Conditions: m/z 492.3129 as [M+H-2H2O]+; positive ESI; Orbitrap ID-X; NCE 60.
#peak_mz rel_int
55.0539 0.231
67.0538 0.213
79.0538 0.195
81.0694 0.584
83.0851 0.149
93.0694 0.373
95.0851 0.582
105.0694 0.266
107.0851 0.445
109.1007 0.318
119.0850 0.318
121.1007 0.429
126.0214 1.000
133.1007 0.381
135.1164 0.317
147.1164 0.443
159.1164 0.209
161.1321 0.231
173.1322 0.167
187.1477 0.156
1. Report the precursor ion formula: C28H46NO4S+
2. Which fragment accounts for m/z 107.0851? C8H11+
3. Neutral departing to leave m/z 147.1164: C17H31NO4S
4. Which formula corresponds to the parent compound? C28H49NO6S
5. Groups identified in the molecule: amide, alcohol, sulfonic acid, steroid-type tetracycle
6. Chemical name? Tauro-Obeticholic acid
7. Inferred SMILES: CCC1C(O)C2C3CCC(C(C)CCC(=O)NCCS(=O)(=O)O)C3(C)CCC2C2(C)CCC(O)CC12
